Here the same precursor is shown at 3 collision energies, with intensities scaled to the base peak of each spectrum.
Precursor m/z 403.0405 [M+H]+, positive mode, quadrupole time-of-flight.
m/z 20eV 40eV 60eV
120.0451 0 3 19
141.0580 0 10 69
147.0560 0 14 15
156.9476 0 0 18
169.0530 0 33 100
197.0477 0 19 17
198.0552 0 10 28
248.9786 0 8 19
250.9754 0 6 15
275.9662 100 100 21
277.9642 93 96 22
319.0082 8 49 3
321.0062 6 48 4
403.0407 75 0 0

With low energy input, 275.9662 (C12H7BrNO2+) is the prominent product ion; with high energy input, 169.0530 (C9H5N4+) is.
formula	C17H15BrN4O3
smiles	Cc1noc(C(C)NC(=O)c2ccc(Oc3ccc(Br)cc3)nc2)n1
name	6-(4-bromophenoxy)-N-[1-(3-methyl-1,2,4-oxadiazol-5-yl)ethyl]pyridine-3-carboxamide
